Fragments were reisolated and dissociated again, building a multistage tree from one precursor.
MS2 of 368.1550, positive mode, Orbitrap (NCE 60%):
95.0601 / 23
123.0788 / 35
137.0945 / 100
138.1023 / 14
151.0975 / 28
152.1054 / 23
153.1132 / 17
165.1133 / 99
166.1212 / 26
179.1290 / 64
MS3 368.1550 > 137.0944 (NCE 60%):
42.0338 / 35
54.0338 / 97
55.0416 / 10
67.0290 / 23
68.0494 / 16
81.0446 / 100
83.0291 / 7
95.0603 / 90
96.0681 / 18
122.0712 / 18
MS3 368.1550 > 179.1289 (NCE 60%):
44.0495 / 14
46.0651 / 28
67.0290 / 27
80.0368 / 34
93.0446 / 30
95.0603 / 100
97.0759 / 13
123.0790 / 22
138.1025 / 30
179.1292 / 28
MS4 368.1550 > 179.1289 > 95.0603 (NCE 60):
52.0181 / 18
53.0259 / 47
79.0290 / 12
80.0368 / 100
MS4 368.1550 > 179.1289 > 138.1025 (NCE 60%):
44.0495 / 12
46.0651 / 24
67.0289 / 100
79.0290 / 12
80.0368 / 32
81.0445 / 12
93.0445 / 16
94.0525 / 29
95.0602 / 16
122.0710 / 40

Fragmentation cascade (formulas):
C16H23FN5O2S+ -(C9H12FN2O2S)-> C7H11N3+
C16H23FN5O2S+ -(C7H8FNO2S)-> C9H15N4+ -(C4H8N2)-> C5H7N2+
C16H23FN5O2S+ -(C7H8FNO2S)-> C9H15N4+ -(C2H3N)-> C7H12N3+
{"adduct": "[M+H]+", "formula": "C16H22FN5O2S", "smiles": "Cc1nc(NCCNS(=O)(=O)c2cc(F)ccc2C)cc(N(C)C)n1"}
